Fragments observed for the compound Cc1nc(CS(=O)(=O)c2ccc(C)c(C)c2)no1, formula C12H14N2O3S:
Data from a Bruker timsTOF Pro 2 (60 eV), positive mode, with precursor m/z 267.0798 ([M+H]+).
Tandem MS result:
High [above 30% of base peak] | 91.0546 [C7H7+]	105.0704 [C8H9+]	145.0766	146.0842
Mid [5-30%] | 77.0393 [C6H5+]	79.0547	103.0550 [C8H7+]	118.0654
CCS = 159.9
